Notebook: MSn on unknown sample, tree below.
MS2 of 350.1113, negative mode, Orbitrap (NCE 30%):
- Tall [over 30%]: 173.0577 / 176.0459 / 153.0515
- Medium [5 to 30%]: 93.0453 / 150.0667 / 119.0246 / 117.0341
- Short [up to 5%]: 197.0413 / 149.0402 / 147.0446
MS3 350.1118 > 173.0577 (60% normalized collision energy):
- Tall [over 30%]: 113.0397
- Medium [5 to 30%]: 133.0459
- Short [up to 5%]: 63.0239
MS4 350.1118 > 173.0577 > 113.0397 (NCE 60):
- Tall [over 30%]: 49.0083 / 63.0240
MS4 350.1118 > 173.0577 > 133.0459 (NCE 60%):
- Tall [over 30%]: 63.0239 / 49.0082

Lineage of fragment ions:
C17H15F3N3O2- -(C8H7N3O2)-> C9H8F3- -(F3H3)-> C9H5-
C17H15F3N3O2- -(C8H7N3O2)-> C9H8F3- -(F2H2)-> C9H6F-
1. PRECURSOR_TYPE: [M-H]-
2. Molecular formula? C17H16F3N3O2
3. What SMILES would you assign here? CNC(=O)c1ccc(NC(=O)C(C)c2ccc(C(F)(F)F)cc2)nc1
